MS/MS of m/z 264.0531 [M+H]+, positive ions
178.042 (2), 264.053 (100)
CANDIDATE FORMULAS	C12H10ClN3O2 (-1.3 ppm), C10H6FN5O3 (+1.4 ppm), C10H14FNO2S2 (+3.1 ppm), C7H13ClF3N3S (-4.8 ppm); 16 CHNOPSFCl formulas within 5 ppm
FORMULA	C12H10ClN3O2
SMILES	O=C(O)c1nc(C2CC2)n(-c2ccccc2Cl)n1
INSTRUMENT	Orbitrap ID-X
COLLISION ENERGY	NCE 20%
